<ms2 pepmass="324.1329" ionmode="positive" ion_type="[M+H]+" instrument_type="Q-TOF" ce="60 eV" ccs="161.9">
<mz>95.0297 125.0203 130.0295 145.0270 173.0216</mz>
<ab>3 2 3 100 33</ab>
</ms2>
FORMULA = C16H16F3N3O
SMILES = O=C(c1ccccc1C(F)(F)F)N1CCCC(n2cccn2)C1
NAME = 3-(1H-pyrazol-1-yl)-1-[2-(trifluoromethyl)benzoyl]piperidine
